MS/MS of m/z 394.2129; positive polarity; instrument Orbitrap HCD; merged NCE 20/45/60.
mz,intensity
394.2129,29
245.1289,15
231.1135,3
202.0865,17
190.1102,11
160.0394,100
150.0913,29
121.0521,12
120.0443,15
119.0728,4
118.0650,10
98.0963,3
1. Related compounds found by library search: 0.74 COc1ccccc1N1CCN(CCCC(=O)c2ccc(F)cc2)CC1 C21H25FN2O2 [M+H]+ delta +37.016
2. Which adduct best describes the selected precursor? [M+H]+
3. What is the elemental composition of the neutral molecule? C23H27N3O3
4. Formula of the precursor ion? C23H28N3O3+
5. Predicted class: Piperazines
6. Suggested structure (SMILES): COc1ccccc1N1CCN(CCCCN2C(=O)c3ccccc3C2=O)CC1
